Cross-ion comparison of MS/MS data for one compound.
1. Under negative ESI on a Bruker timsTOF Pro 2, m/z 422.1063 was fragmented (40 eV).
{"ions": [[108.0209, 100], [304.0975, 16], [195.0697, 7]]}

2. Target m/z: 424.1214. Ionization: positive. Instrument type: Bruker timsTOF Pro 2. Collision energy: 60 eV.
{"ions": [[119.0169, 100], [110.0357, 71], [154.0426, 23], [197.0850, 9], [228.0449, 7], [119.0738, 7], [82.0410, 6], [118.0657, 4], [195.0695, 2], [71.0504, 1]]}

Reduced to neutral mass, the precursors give 423.1136 from 422.1063 as [M-H]-, 423.1141 from 424.1214 as [M+H]+.
FORMULA: C18H22ClN5O3S
FRAGMENTS: from the [M-H]- precursor, 304.0975 C14H15ClN5O-; 195.0697 C10H12ClN2-; 108.0209 C4H2N3O-
SMILES: O=C(Nc1ccnn1C1CCS(=O)(=O)C1)N1CCN(c2cccc(Cl)c2)CC1
